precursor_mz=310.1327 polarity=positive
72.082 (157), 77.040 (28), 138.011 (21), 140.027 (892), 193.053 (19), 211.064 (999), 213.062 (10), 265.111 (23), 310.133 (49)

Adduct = [M+H]+
Candidate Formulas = C13H25ClNO3P (-2.1 ppm), C12H23NO6S (+2.6 ppm), C15H20ClN3O2 (+3.3 ppm), C16H15N5O2 (+9.2 ppm), C9H19N5O7 (-9.8 ppm); 35 CHNOPSFCl formulas within 10 ppm
Formula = C15H20ClN3O2
Smiles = C(=O)(NC1CCN(c2ccccc2Cl)C1=O)C(N)C(C)C
Instrument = Bruker timsTOF Pro 2
Collision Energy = stepped 20/40/60 eV
Ccs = 171.5
